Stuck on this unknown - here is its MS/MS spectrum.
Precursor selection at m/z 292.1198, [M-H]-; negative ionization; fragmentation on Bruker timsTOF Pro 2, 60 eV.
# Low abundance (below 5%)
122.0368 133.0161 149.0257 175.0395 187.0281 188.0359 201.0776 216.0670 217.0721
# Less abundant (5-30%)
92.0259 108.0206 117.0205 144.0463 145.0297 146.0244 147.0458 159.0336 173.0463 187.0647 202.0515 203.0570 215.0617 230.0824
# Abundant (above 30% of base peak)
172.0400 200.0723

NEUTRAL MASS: 293.1263
FORMULA: C15H19NO5
RDBE: 7
SMILES: COc1ccc(C(=O)N2CCCCC2C(=O)O)c(OC)c1
